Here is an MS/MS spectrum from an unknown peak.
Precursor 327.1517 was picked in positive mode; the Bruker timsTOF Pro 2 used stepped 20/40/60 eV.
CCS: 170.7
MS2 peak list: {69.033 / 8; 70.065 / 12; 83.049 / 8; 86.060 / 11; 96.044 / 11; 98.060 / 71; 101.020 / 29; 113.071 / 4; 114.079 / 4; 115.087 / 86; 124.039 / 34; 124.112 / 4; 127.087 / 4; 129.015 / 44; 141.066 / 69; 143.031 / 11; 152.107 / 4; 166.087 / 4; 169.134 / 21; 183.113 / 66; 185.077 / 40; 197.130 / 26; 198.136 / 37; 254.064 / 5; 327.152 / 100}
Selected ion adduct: [M+H]+. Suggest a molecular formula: C16H20F2N2O3. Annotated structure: CC(C)C(Oc1ccc(F)cc1F)C(=O)N1CCC(C(N)=O)C1.
